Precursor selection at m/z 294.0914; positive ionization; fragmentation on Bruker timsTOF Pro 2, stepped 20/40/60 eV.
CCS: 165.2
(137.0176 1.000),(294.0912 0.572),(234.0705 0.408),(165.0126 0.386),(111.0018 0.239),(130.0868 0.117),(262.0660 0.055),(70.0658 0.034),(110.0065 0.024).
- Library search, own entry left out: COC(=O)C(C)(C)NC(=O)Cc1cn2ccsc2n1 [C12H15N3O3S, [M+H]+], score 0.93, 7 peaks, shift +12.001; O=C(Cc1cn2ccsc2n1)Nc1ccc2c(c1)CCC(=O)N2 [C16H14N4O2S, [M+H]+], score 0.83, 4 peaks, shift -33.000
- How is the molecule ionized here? [M+H]+
- From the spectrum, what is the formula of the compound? C13H15N3O3S
- Annotate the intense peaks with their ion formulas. 262.0660 C12H12N3O2S+, 234.0705 C11H12N3OS+, 165.0126 C7H5N2OS+, 137.0176 C6H5N2S+, 130.0868 C6H12NO2+
- Any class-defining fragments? 70.0658 = pyrrolinium (proline/pyrrolidine immonium)
- Translate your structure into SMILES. COC(=O)C1CCCN1C(=O)Cc1cn2ccsc2n1
